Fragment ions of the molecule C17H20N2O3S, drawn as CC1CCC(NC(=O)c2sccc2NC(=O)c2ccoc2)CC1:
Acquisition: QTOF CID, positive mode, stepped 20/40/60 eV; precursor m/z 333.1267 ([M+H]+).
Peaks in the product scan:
- +++ [> 30 %]: 95.0137 [C5H3O2+]; 151.9810 [C6H2NO2S+]; 220.0074 [C10H6NO3S+]
- ++ [5–30 %]: 114.1286 [C7H16N+]
- + [≤ 5 %]: 97.1020 [C7H13+]; 194.0281 [C9H8NO2S+]
